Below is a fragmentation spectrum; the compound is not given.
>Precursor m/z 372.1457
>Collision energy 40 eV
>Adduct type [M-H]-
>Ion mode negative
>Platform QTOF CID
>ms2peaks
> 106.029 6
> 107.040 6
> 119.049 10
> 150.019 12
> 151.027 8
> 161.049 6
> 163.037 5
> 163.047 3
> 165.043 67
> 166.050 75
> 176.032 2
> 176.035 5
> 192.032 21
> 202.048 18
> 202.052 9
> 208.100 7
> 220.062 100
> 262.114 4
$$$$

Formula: C20H23NO6. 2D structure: COC(=O)c1ccc(OC(C)C)c(NC(=O)C2C3C=CC(C3)C2C(=O)O)c1.
